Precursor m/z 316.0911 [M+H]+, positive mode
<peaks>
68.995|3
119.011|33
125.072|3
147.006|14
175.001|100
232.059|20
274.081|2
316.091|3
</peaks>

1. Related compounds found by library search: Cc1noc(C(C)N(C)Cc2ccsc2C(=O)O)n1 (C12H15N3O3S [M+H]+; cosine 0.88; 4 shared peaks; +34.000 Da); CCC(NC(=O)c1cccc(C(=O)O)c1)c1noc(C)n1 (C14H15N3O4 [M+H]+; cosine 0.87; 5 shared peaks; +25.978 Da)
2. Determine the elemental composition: C13H12F3N3O3
3. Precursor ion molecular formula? C13H13F3N3O3+
4. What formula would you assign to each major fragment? 232.059 C10H9F3NO2+; 175.001 C7H2F3O2+; 147.006 C6H2F3O+; 119.011 C5H2F3+
5. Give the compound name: 2,4,5-trifluoro-3-hydroxy-N-[1-(5-methyl-1,2,4-oxadiazol-3-yl)propyl]benzamide
6. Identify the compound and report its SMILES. CCC(NC(=O)c1cc(F)c(F)c(O)c1F)c1noc(C)n1
7. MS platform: Bruker timsTOF Pro 2
8. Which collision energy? stepped 20/40/60 eV
9. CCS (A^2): 165.3
